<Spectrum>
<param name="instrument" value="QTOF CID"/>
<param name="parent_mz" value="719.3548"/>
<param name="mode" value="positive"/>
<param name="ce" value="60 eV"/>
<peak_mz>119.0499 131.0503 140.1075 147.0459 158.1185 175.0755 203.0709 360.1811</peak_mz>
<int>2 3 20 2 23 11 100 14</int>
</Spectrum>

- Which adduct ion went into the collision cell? [2M+H]+
- Formula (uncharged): C20H25NO5
- Major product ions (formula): 360.1811 C20H26NO5+, 203.0709 C12H11O3+, 175.0755 C11H11O2+, 158.1185 C8H16NO2+, 140.1075 C8H14NO+, 131.0503 C9H7O+
- Write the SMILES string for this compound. O=C(O)CCC1CCCCN1C(=O)C1CC1c1ccc2c(c1)OCCO2
